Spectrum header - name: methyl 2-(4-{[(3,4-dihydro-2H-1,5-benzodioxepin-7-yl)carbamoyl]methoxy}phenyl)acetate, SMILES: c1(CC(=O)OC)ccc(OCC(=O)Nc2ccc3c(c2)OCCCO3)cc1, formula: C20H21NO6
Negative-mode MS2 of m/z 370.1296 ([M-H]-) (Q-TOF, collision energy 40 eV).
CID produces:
strong (>30%): 105.035 165.056
medium (5-30%): 106.042 107.051
weak (<5%): 77.041 196.076 282.112
Collision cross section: 200.2
